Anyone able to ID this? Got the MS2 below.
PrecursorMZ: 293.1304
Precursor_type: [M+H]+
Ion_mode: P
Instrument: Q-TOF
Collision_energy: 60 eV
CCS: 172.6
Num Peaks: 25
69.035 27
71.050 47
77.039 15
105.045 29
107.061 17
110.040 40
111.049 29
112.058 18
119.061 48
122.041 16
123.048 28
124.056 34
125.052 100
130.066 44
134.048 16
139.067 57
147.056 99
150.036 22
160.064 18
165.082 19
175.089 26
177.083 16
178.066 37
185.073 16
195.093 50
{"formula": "C15H17FN2O3", "smiles": "O=C(Nc1ccc(N2CCCC2=O)c(F)c1)C1CCCO1", "name": "N-[3-fluoro-4-(2-oxopyrrolidin-1-yl)phenyl]oxolane-2-carboxamide"}
